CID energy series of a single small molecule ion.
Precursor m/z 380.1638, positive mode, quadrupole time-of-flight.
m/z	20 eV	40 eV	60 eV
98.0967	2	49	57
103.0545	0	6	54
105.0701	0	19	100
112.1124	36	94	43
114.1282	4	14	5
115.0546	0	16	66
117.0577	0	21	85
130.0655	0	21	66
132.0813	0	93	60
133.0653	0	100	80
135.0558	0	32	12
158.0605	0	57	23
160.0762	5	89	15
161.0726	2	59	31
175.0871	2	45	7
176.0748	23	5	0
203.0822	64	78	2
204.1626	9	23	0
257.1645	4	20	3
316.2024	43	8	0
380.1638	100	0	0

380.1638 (C18H26N3O4S+) is most intense at low collision energy but is overtaken by 105.0701 (C8H9+) at high collision energy.
{"adduct": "[M+H]+", "fragments": "203.0822 C11H11N2O2+, 176.0748 C7H14NO2S+, 175.0871 C10H11N2O+, 161.0726 C9H9N2O+, 160.0762 C10H10NO+, 158.0605 C10H8NO+, 133.0653 C9H9O+, 132.0813 C9H10N+", "formula": "C18H25N3O4S", "smiles": "O=S(=O)(Nc1ccc(C2CC(=O)NC(=O)C2)cc1)N1CC(C)CC(C)C1", "name": "N-[4-(2,6-dioxopiperidin-4-yl)phenyl]-3,5-dimethylpiperidine-1-sulfonamide"}
